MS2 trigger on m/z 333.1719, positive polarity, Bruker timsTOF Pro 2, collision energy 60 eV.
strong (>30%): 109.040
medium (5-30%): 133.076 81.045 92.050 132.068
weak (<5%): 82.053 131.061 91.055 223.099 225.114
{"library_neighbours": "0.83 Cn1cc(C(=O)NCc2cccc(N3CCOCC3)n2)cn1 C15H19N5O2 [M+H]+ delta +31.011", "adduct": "[M+H]+", "candidate_formulas": "C20H20N4O (+2.7 ppm), C15H26FN2O3P (-5.7 ppm), C13H17FN10 (+7.4 ppm), C17H30ClO2P (-7.7 ppm), C14H25ClN4O3 (+9.3 ppm); 42 CHNOPSFCl formulas within 10 ppm", "formula": "C20H20N4O", "diagnostic_ions": "91.055 = benzyl/tropylium", "smiles": "Cn1cnc(C(=O)N2CCN(Cc3ccccc3)c3ccccc32)c1"}
